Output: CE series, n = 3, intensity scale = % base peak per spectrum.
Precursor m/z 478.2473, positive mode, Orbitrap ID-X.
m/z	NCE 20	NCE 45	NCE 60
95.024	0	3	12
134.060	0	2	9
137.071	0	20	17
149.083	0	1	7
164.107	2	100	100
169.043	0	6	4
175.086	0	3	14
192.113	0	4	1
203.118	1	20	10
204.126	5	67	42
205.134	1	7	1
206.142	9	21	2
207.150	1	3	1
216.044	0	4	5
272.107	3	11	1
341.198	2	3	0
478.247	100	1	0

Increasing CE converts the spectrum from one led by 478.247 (C23H36N5O4S+) to one led by 164.107 (C10H14NO+).
Give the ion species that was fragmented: [M+H]+
From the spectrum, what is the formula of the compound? C23H35N5O4S
SMILES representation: c1(OCC)ccccc1N1CCN(S(=O)(=O)c2nn(CCC)cc2C(=O)NCCCC)CC1
